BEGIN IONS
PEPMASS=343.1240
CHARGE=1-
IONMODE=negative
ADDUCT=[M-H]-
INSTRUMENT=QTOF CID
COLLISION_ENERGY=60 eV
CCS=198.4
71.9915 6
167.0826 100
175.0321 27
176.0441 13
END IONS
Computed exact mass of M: 344.1307. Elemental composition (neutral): C17H20N4O2S. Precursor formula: C17H19N4O2S-. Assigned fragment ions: 175.0321 C9H7N2S-, 167.0826 C8H11N2O2-. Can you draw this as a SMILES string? NC(=O)C1CCCCC1NC(=O)Nc1nc(-c2ccccc2)cs1.
